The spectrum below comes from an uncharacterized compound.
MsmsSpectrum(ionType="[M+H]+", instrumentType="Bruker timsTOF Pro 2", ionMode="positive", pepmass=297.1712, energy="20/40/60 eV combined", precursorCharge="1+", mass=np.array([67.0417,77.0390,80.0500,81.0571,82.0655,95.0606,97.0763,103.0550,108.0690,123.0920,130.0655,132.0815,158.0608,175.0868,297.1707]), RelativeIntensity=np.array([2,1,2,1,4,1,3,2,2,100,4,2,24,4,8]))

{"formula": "C17H20N4O", "smiles": "Cc1c(C(C)NC(=O)c2cn(C)c3ccccc23)cnn1C"}
